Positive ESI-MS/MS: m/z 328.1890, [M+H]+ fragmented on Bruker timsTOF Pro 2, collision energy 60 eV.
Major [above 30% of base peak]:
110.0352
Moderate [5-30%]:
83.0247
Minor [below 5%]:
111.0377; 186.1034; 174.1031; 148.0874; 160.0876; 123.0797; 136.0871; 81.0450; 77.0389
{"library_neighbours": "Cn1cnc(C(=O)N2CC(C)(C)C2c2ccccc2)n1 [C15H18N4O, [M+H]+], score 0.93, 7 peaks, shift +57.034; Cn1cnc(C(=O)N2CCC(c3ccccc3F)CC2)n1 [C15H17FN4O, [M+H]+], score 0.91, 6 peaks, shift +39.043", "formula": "C16H21N7O", "groups": "amide; pyrrolidine", "smiles": "Cn1ncc(C(=O)N2CC(c3nc(C4CC4)n[nH]3)C(C3CC3)C2)n1"}
